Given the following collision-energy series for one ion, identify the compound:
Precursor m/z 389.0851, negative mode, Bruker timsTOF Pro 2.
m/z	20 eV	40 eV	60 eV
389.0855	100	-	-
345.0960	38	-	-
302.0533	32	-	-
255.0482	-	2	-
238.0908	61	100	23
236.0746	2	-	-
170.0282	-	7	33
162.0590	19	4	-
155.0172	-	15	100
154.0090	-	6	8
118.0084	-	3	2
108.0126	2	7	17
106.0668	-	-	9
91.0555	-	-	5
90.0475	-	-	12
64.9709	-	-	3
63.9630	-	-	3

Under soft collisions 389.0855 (C15H21N2O6S2-) leads; under hard collisions 155.0172 (C7H7O2S-) leads.
Adduct: [M-H]-
Fragments: 345.0960 C14H21N2O4S2-; 302.0533 C12H16NO4S2-; 238.0908 C12H16NO2S-; 170.0282 C7H8NO2S-; 162.0590 C6H12NO2S-; 155.0172 C7H7O2S-; 108.0126 C2H6NO2S-; 90.0475 C7H6-
Formula: C15H22N2O6S2
Smiles: Cc1cc(S(=O)(=O)N2CCCC(S(=O)(=O)N(C)C)C2)ccc1C(=O)O
